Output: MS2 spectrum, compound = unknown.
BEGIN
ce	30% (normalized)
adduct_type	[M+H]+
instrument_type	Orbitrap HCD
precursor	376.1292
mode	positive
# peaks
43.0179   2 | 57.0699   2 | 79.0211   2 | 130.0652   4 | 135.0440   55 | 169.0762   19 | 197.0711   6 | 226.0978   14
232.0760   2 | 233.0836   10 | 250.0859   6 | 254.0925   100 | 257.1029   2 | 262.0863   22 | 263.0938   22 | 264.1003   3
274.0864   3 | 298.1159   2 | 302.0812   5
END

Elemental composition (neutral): C21H17N3O4
Which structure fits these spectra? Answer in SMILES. O=C1NCC(=O)N2C1Cc1c([nH]c3ccccc13)C2c1ccc2c(c1)OCO2
Library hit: Nortadalafil
